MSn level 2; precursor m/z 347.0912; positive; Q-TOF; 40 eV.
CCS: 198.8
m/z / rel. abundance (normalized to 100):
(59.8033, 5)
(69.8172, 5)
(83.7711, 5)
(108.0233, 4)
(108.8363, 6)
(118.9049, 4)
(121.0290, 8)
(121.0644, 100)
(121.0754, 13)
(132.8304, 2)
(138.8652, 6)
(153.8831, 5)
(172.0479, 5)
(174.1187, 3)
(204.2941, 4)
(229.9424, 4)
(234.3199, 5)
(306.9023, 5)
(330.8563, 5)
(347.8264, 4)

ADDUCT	[M+H]+
FORMULA	C16H15ClN4O3
SMILES	CCn1cc(C#N)c(=O)n(CC(=O)Nc2ccc(C)cc2Cl)c1=O
